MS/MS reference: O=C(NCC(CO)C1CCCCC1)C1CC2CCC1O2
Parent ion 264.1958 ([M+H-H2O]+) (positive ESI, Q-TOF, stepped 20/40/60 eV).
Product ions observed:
MINOR (≤ 5 %): [112.0741	124.0862]
INTERMEDIATE (5–30 %): [77.0399 [C6H5+]	81.0343 [C5H5O+]	81.0705 [C6H9+]	97.0651 [C6H9O+]	123.1169 [C9H15+]	140.1435 [C9H18N+]	142.0867 [C7H12NO2+]]
DOMINANT (> 30 %): [79.0553 [C6H7+]	125.0604 [C7H9O2+]	154.0869 [C8H12NO2+]	264.1969 [C16H26NO2+]]
CCS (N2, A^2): 164.1
